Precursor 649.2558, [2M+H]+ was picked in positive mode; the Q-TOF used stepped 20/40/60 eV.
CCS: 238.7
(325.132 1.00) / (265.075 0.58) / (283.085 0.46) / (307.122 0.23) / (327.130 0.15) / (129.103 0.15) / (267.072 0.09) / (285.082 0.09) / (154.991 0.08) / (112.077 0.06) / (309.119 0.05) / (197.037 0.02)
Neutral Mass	324.1241
Formula	C16H21ClN2O3
Smiles	CC(C)Oc1ccc(Cl)cc1C(=O)NCC1CCCC(=O)N1
Name	5-chloro-N-{[(2R)-6-oxopiperidin-2-yl]methyl}-2-(propan-2-yloxy)benzamide
